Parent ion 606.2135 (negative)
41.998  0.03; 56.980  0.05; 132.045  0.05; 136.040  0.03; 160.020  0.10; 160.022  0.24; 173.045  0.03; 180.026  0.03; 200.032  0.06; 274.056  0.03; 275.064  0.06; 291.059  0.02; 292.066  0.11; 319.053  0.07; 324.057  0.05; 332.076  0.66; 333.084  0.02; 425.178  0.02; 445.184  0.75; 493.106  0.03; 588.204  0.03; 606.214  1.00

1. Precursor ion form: [M-H]-
2. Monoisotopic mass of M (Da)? 607.2229
3. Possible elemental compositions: C26H30F4N9O2P (+1.9 ppm), C28H31FN9O4P (-2.1 ppm), C32H32F3N5O2S (-3.5 ppm); 317 CHNOPSFCl formulas within 5 ppm
4. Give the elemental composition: C32H32F3N5O2S
5. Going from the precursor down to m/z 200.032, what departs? C23H26N4OS
6. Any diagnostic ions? 41.998 = cyanate
7. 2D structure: CCN1CCN(Cc2ccc(NC(=O)c3ccc(C)c(NC(=O)c4cncc(-c5cccs5)c4)c3)cc2C(F)(F)F)CC1
8. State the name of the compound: ALW-II-41-27
9. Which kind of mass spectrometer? Orbitrap ID-X, MSn scans merged into one pseudo-MS2
10. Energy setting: NCE 20/40/45/60 merged
